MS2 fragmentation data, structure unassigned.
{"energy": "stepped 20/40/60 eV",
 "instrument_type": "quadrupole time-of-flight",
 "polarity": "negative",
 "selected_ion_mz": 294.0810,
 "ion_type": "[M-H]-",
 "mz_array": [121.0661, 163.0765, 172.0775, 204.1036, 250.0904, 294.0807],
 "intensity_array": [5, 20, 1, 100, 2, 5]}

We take [M-H]-, so the intact neutral weighs 294.0810 + 1.0073 = 295.0883 Da.
For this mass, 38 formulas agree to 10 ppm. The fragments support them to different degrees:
C13H15FN3O2P -1.1 ppm, 100%
C14H17NO4S +1.5 ppm, 100%
C9H18ClN5O2S +4.4 ppm, 100%
Candidate C14H17NO4S preferred (+1.5 ppm, RDBE 7); candidates such as C13H15FN3O2P achieve the same coverage only with more heteroatom kinds.
Peak-by-peak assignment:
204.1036 C12H14NO2-, loss of C2H2O2S
121.0661 C8H9O-, loss of C6H7NO3S
Solution: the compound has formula C14H17NO4S and SMILES COCc1cccc(C(=O)NC2(C(=O)O)CCSC2)c1.
